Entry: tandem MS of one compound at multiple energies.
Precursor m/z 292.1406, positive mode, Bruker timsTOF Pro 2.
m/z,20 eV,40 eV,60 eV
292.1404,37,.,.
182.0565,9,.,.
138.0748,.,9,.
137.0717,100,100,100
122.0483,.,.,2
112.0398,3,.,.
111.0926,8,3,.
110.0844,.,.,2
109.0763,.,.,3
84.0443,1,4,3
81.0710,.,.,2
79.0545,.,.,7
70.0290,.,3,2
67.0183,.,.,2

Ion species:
[M+H]+
Major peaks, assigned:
137.0717 C7H9N2O+
Elemental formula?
C13H17N5O3
What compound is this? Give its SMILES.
Cc1nn(C)c(C)c1C(=O)N1CCOCC1c1ncon1
